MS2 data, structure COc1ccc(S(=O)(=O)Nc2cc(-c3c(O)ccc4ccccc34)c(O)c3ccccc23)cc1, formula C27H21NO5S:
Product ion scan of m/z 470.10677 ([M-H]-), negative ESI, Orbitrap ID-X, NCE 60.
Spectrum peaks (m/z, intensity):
Peak m/z	63.96202	79.95699	93.03426	102.03454	108.02141	155.98853	171.01202	298.08691
abundance	0.62	0.03	0.11	0.03	0.14	0.16	1.00	0.06
